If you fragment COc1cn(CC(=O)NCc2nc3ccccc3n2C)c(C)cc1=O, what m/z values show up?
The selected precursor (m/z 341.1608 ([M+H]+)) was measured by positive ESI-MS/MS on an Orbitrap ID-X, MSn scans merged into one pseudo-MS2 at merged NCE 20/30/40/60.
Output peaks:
42.0338;0.05,
53.0385;0.17,
65.0385;0.02,
67.0541;0.13,
92.0493;0.02,
94.0650;0.11,
122.0599;0.17,
133.0759;0.03,
145.0758;0.05,
152.0704;1.00,
160.0867;0.07,
180.0653;0.67,
202.0973;0.07,
341.1603;0.11
